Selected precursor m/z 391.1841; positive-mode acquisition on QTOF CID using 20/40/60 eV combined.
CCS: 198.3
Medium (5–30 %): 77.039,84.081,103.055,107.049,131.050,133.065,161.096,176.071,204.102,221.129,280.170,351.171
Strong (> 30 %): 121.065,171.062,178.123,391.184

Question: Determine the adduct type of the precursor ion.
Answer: [M+H]+
Question: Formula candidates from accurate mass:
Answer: C21H24F2N2O3 (+3.4 ppm), C15H25F2N6O2P (+6.0 ppm), C13H26N8O4S (-7.6 ppm), C17H27FN2O7 (-8.7 ppm); 104 CHNOPSFCl formulas within 10 ppm
Question: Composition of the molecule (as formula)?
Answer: C21H24F2N2O3
Question: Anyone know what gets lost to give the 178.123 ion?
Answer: C10H9F2NO2
Question: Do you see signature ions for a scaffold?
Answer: 84.081 = tetrahydropyridinium (piperidine type), 77.039 = phenyl
Question: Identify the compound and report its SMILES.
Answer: CC(NC(=O)N1CCC(c2ccc(O)cc2)CC1)c1cccc(OC(F)F)c1
